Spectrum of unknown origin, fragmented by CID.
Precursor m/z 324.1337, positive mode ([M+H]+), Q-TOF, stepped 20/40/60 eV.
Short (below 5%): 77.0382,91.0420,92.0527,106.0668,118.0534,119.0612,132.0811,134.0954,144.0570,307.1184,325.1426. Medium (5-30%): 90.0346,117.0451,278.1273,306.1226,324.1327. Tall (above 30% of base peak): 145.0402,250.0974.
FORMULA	C18H17N3O3
SMILES	CC(Cc1ccc(NC(=O)c2ccc3[nH]ncc3c2)cc1)C(=O)O
